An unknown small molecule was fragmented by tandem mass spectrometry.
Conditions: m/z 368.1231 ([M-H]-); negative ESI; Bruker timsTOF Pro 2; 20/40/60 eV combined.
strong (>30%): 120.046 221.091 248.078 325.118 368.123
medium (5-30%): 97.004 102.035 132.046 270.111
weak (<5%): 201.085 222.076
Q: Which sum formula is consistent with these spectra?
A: C17H18F3N3O3
Q: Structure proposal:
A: O=C(COc1nnc(-c2ccccc2)o1)NC1CCCC(C(F)(F)F)C1
